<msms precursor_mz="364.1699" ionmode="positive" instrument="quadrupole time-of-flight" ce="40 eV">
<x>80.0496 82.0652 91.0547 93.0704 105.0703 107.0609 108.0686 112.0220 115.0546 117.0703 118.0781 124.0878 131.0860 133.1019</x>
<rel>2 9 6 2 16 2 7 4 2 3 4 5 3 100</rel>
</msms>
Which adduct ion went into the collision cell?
[M+H]+
Annotated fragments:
133.1019 C10H13+, 131.0860 C10H11+, 124.0878 C6H10N3+, 118.0781 C9H10+, 117.0703 C9H9+, 112.0220 C5H6NS+, 108.0686 C6H8N2+, 82.0652 C5H8N+
Precursor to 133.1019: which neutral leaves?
C8H13N3O3S
Based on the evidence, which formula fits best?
C18H25N3O3S
DBE:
8
Groups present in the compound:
sulfonamide; benzene ring; piperidine
Give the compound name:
4-(5-methyl-1,2,4-oxadiazol-3-yl)-1-(2,3,5,6-tetramethylbenzenesulfonyl)piperidine
SMILES:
Cc1nc(C2CCN(S(=O)(=O)c3c(C)c(C)cc(C)c3C)CC2)no1
